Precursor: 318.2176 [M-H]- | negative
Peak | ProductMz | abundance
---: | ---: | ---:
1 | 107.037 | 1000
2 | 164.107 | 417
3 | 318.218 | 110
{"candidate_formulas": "C13H30ClN7 (-0.8 ppm), C11H26FN9O (+1.4 ppm), C18H29N3O2 (-3.4 ppm), C16H28F3N3 (+4.2 ppm); 5 CHNOPSFCl formulas within 5 ppm", "formula": "C18H29N3O2", "smiles": "CCCCOc1ccc(NC(=O)NCC2CCN(C)CC2)cc1", "instrument": "Orbitrap ID-X", "collision_energy": "NCE 20/30/60 merged"}
